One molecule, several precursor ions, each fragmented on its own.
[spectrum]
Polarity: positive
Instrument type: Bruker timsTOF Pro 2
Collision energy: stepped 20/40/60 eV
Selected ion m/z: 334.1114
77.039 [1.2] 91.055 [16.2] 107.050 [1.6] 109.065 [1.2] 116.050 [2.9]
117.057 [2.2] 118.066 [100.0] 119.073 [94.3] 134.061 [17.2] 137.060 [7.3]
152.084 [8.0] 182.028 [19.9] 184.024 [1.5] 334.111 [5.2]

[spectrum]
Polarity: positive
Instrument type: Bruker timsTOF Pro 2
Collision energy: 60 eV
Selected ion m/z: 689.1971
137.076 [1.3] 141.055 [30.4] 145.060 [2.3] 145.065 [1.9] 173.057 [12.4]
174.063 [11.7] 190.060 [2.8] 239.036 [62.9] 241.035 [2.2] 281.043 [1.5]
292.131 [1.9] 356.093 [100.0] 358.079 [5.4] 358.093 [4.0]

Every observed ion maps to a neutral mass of 333.1041 from 334.1114 as [M+H]+, 333.1039 from 689.1971 as [2M+Na]+.
{"formula": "C17H19NO4S", "fragments": "from the [2M+Na]+ precursor, 356.093 C17H19NNaO4S+; 239.036 C11H11O4S+; 173.057 C9H10NaO2+", "smiles": "COc1cc(S(=O)(=O)N2CCc3ccccc32)c(OC)cc1C"}
